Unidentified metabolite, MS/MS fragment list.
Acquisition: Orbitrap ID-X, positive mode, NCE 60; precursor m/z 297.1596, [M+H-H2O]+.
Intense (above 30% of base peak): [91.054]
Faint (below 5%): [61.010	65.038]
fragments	91.054 C7H7+
diagnostic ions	91.054 = benzyl/tropylium
formula	C18H22N2O3
groups	carboxylic acid, amide, nitrile, benzene ring
name	2-{[benzyl(2-cyanoethyl)amino]carbonyl}cyclohexanecarboxylic acid
smiles	N#CCCN(Cc1ccccc1)C(=O)C1CCCCC1C(=O)O
